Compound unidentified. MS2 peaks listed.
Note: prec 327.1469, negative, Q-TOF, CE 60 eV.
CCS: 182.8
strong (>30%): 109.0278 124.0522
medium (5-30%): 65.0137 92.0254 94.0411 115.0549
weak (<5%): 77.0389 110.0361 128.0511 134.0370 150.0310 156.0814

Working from [M-H]-: M = 327.1469 + 1.0073 = 328.1542 Da.
formula_candidates=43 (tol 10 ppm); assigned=C17H20N4O3; error=+1.9 ppm; rdbe=10
Annotated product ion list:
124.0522 C5H6N3O-, loss of C12H13NO2
115.0549 C9H7-, loss of C8H12N4O3
109.0278 C6H5O2-, loss of C11H14N4O
94.0411 C4H4N3-, loss of C13H15NO3
92.0254 C4H2N3-, loss of C13H17NO3
65.0137 C3HN2-, loss of C14H18N2O3
Which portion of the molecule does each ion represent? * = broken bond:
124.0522 *Nc1ccnc(OC)n1
115.0549 *C1CCc2ccccc21
94.0411 *Nc1ccnc(*)n1
92.0254 *Nc1ccnc(*)n1
ID: COc1nccc(NC(=O)N(CCO)C2CCc3ccccc32)n1  FORMULA: C17H20N4O3
